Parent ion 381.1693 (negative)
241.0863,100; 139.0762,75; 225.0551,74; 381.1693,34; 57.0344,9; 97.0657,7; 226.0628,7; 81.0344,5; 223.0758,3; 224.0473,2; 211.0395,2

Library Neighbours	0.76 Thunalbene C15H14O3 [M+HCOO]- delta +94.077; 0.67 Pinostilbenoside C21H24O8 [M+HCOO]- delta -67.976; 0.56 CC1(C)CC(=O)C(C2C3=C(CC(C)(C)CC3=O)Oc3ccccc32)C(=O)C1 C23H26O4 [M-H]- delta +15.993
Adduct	[M-H]-
Formula	C23H26O5
Groups	ketone, phenol, benzene ring
Smiles	CC1(C)CC(=O)C2=C(C1)OC1=C(C(=O)CC(C)(C)C1)C2c1ccc(O)cc1O
Instrument	Orbitrap ID-X, MSn scans merged into one pseudo-MS2
Collision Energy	merged NCE 20/30/40/60
